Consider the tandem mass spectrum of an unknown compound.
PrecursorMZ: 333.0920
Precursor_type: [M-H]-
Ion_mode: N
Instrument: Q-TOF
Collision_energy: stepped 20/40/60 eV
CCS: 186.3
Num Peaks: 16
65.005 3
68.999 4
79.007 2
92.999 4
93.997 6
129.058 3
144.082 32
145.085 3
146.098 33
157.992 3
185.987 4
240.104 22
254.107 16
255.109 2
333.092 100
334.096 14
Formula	C16H18N2O4S
Smiles	CCc1cccc2c1N(C(=O)c1coc(S(=O)(=O)NC)c1)CC2
